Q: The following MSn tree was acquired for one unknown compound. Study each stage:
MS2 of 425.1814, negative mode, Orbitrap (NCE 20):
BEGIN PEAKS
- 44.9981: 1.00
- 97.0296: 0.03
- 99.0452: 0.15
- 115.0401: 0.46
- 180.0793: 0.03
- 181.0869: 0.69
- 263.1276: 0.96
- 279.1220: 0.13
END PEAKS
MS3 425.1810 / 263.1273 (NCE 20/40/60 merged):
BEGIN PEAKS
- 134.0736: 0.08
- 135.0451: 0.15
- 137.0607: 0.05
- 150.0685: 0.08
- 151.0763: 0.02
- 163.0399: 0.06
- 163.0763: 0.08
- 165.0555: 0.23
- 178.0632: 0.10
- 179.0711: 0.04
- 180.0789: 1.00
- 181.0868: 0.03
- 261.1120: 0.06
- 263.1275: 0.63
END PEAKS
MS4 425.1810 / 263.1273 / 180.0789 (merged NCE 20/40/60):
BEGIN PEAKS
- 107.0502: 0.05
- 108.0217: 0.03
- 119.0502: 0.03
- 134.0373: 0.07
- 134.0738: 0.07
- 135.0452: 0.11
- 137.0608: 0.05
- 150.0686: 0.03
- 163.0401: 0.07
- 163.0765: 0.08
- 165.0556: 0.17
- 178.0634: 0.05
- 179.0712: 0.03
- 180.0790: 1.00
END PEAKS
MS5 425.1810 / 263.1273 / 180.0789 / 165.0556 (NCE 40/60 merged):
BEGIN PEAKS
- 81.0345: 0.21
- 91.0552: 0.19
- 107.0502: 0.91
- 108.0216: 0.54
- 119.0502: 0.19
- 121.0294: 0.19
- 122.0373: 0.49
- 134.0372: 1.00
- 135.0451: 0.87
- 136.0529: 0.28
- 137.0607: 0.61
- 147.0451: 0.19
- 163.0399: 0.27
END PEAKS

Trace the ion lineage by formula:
C21H29O9-, minus C6H10O5 gives C15H19O4-, minus C5H7O gives C10H12O3-, minus CH3 gives C9H9O3-
How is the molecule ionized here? [M+HCOO]-
Formula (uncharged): C20H28O7
Superclass/class: Lipids and lipid-like molecules > Prenol lipids > Monoterpenoids
Predicted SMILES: CC=C(C)C(=O)OC1C=C(CO)C(=O)C(OC(=O)C(C)=CCO)C1C(C)C
